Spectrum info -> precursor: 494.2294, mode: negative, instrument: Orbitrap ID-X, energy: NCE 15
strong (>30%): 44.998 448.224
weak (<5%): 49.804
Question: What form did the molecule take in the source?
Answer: [M+HCOO]-
Question: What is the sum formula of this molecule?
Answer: C26H31N3O4
Question: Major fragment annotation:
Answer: 448.224 C26H30N3O4-
Question: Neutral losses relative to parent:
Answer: CH2O2 (formic acid from the adduct) to 448.224
Question: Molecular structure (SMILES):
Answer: CCC(=O)Nc1ccc2c(c1)CN(C(=O)c1ccccc1OC)C(C(=O)N1CCCCC1)C2
Question: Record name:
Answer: N-[2-(2-METHOXYBENZOYL)-3-(PIPERIDINE-1-CARBONYL)-1,2,3,4-TETRAHYDROISOQUINOLIN-7-YL]PROPANAMIDE
